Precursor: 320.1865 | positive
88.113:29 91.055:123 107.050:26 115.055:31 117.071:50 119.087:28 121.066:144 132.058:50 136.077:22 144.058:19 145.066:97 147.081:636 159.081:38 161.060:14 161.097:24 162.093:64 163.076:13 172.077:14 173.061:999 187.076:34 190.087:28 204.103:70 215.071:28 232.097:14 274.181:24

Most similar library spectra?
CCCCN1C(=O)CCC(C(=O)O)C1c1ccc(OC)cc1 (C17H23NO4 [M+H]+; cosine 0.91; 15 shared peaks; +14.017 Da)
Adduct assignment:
[M+H]+
Possible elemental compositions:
C15H26FNO5 (-0.9 ppm), C11H22F5N5 (-1.0 ppm), C18H25NO4 (+2.7 ppm), C12H26N5O3P (+5.9 ppm); 19 CHNOPSFCl formulas within 10 ppm
Formula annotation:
C18H25NO4
Precursor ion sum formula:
C18H26NO4+
Do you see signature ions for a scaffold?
91.055 = benzyl/tropylium
Structure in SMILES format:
COc1ccc(C2C(C(=O)O)CCC(=O)N2CC(C)(C)C)cc1
Compound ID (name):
1-(2,2-dimethylpropyl)-2-(4-methoxyphenyl)-6-oxopiperidine-3-carboxylic acid
Instrument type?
Bruker timsTOF Pro 2
Energy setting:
40 eV
Collision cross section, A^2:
177.4
